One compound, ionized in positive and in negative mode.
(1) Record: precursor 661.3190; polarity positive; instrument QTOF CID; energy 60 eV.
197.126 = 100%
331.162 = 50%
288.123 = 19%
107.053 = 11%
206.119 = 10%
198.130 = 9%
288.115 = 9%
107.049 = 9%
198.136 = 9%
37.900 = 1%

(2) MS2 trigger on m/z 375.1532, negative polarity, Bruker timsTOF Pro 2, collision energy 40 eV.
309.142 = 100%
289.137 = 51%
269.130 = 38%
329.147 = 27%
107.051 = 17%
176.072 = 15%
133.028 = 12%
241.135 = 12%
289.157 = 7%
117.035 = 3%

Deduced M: 330.1559 from 661.3190 as [2M+H]+, 330.1550 from 375.1532 as [M+HCOO]-.
FORMULA	C16H21F3N2O2
FRAGMENTS	from the [2M+H]+ precursor, 197.126 C8H16F3N2+, 107.049 C7H7O+
SMILES	FC(F)(F)CN1CCN(C(=O)Cc2cccc(O)c2)CC(C)C1
